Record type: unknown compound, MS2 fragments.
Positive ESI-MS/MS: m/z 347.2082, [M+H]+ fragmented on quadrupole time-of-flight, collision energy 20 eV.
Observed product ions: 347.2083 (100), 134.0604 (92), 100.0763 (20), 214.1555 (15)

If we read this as [M+H]+, the neutral should be 347.2082 - 1.0073 = 346.2009 Da.
Taking C18H26N4O3 from the 28 candidates at 10 ppm (+1.3 ppm error, RDBE 8).
Which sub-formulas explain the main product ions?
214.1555 C10H20N3O2+, loss of C8H7NO
134.0604 C8H8NO+, loss of C10H19N3O2
100.0763 C5H10NO+, loss of C13H17N3O2; methylene-morpholinium
Output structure CNc1ccccc1C(=O)N1CCN(C(=O)CN2CCOCC2)CC1, formula C18H26N4O3.
